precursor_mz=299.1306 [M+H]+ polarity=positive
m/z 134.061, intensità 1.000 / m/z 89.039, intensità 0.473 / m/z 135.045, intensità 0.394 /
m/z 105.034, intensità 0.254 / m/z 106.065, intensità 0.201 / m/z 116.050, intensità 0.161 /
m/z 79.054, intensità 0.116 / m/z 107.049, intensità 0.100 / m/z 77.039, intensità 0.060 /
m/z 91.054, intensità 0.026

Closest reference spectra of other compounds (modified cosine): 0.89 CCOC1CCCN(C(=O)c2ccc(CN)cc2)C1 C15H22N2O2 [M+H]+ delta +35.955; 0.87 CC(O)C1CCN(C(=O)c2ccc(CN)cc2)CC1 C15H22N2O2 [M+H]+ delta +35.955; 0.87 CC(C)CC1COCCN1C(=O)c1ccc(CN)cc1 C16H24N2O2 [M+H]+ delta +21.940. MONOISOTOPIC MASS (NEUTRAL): 298.1230. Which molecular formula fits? C16H15FN4O. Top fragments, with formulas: 134.061 C8H8NO+; 116.050 C8H6N+; 107.049 C7H7O+; 106.065 C7H8N+; 105.034 C7H5O+; 89.039 C7H5+; 79.054 C6H7+; 77.039 C6H5+. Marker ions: 105.034 = benzoyl, 91.054 = benzyl/tropylium, 77.039 = phenyl. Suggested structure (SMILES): Cn1c(NC(=O)c2ccc(CN)cc2)nc2cc(F)ccc21. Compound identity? 4-(aminomethyl)-N-(5-fluoro-1-methyl-1H-1,3-benzodiazol-2-yl)benzamide. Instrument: Bruker timsTOF Pro 2. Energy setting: 40 eV. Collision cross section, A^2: 170.9.
